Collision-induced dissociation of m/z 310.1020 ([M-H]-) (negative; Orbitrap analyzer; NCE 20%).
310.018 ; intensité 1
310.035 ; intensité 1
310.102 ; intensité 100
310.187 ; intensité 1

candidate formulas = C17H17N3OS (+0.1 ppm), C9H19ClFN7S (-0.8 ppm), C9H21N5O3S2 (+2.2 ppm), C14H18FN3O2S (-3.5 ppm), C12H17F4N3S (+4.3 ppm); 16 CHNOPSFCl formulas within 5 ppm
formula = C17H17N3OS
